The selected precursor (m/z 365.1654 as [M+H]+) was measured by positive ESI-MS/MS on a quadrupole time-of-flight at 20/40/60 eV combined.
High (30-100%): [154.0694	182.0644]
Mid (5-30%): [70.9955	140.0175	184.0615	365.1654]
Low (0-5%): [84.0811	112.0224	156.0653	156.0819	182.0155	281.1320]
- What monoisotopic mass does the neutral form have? 364.1569
- Composition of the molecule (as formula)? C17H24N4O3S
- Elemental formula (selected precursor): C17H25N4O3S+
- Resolved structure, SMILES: COC1CC(c2nnc(C)o2)N(C(=O)c2sc(CC(C)C)nc2C)C1
